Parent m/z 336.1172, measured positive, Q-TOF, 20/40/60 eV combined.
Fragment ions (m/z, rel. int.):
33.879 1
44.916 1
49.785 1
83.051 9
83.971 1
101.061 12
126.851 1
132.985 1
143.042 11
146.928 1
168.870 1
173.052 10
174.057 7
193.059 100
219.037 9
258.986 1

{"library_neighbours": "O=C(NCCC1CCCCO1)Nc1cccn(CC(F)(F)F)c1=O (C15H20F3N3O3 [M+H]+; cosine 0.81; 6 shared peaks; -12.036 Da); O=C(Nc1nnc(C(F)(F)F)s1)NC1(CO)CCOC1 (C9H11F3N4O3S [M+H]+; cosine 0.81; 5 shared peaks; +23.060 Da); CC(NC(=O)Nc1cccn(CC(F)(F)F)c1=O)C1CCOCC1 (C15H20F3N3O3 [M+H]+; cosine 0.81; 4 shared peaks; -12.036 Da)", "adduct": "[M+H]+", "candidate_formulas": "C13H16F3N3O4 (+1.9 ppm), C16H15F2N3O3 (+5.3 ppm), C10H16F2N7O2P (+8.4 ppm), C11H15F6N3O2 (+9.2 ppm), C16H13N7O2 (-9.4 ppm); 68 CHNOPSFCl formulas within 10 ppm", "formula": "C13H16F3N3O4", "smiles": "O=C(Nc1cccn(CC(F)(F)F)c1=O)NC1(CO)CCOC1", "name": "3-[3-(hydroxymethyl)oxolan-3-yl]-1-[2-oxo-1-(2,2,2-trifluoroethyl)-1,2-dihydropyridin-3-yl]urea"}
